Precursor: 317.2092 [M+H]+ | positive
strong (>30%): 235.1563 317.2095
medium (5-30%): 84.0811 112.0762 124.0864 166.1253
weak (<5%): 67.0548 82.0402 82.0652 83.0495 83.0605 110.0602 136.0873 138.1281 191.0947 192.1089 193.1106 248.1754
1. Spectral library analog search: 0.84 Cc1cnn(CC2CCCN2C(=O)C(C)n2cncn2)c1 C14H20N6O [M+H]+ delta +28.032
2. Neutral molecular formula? C16H24N6O
3. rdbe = 8
4. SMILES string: Cc1cnn(CC2CCCN2C(=O)C(C(C)C)n2cncn2)c1
5. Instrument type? Bruker timsTOF Pro 2
6. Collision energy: stepped 20/40/60 eV
7. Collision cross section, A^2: 176.4
